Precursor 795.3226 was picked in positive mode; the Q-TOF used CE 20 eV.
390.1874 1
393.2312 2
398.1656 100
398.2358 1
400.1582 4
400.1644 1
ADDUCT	[2M+H]+
FORMULA	C20H23N5O2S
